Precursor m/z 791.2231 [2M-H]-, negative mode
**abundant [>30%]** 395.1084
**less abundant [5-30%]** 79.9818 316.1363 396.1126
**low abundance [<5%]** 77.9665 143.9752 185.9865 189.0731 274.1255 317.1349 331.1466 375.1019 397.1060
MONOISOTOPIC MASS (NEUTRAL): 396.1155
Top-ranked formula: C18H21FN2O5S
Fragment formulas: 395.1084 C18H20FN2O5S-; 79.9818 H2NO2S-
Propose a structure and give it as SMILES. c1c(S(N)(=O)=O)oc(C)c1C(=O)N(Cc1cccc(F)c1)CC1CCCO1
Name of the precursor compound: N-[(3-fluorophenyl)methyl]-2-methyl-N-[(oxolan-2-yl)methyl]-5-sulfamoylfuran-3-carboxamide
Which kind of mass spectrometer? Bruker timsTOF Pro 2
Collision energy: 60 eV
CCS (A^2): 266.0
